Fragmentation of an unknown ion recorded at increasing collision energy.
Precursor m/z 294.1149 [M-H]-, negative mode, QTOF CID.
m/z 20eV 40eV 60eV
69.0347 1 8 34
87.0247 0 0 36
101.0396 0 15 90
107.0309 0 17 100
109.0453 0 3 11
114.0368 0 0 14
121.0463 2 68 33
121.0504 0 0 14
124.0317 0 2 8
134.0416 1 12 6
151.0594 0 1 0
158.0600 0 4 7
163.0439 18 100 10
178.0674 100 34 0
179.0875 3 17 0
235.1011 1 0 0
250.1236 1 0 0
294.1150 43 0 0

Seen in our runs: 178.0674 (C10H9FNO-) tops the low-energy scan, 107.0309 (C7H4F-) tops the high-energy scan.
Chemical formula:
C15H18FNO4
Predicted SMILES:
CN(CC(=O)O)C(=O)c1ccc(F)c(COCC2CC2)c1
